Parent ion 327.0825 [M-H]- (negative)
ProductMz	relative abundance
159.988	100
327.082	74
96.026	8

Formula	C14H17FN2O4S
Groups	carboxylic acid, sulfonamide, pyridine, pyrrolidine, aryl fluoride
Smiles	O=C(O)C1CC2CCCCC2N1S(=O)(=O)c1cncc(F)c1
Name	1-[(5-fluoropyridin-3-yl)sulfonyl]-octahydro-1H-indole-2-carboxylic acid
Instrument	Bruker timsTOF Pro 2
Collision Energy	20 eV
Ccs	168.5
